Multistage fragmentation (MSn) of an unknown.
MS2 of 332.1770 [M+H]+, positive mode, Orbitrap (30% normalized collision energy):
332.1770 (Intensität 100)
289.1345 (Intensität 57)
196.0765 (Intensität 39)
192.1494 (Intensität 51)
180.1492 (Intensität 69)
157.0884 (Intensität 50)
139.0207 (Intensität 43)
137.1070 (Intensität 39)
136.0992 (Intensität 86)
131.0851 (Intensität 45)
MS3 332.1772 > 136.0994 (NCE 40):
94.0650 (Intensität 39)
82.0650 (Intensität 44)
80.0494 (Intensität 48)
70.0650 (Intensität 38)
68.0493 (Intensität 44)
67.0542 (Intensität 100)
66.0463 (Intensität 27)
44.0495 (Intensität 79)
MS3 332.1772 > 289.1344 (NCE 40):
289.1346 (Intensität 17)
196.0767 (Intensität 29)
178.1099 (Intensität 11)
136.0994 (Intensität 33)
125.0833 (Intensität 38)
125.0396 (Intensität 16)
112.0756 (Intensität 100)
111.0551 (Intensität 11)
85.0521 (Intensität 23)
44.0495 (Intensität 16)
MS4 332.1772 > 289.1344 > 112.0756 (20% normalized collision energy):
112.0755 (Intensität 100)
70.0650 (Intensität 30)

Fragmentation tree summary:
C18H23FN3O2+ -(C10H11FNO2)-> C8H12N2+
C18H23FN3O2+ -(C2H5N)-> C16H18FN2O2+ -(C10H8FNO)-> C6H10NO+
1. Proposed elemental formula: C18H22FN3O2
2. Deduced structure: N#CC1CCC(N2CCN(C(=O)COc3ccc(F)cc3)CC2)C1
